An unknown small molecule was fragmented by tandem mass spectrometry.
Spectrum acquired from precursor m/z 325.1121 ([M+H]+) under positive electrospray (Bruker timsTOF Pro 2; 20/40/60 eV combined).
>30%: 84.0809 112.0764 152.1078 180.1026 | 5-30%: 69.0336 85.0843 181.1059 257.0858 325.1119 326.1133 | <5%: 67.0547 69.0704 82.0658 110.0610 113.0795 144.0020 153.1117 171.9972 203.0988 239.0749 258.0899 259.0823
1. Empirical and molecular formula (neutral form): C16H18ClFN2O2
2. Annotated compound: N-(4-chloro-3-fluorophenyl)-1-cyclopropanecarbonylpiperidine-3-carboxamide
3. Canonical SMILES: O=C(Nc1ccc(Cl)c(F)c1)C1CCCN(C(=O)C2CC2)C1
